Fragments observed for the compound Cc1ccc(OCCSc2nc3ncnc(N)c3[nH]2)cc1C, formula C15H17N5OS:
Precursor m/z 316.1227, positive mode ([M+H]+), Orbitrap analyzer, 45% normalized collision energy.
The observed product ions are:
INTENSE (>30%): 166.0180 167.0256 194.0493 | MODERATE (5-30%): 151.0751 168.0336 177.0228 | FAINT (<5%): 79.0209 105.0696 136.0614 139.0068 149.0955
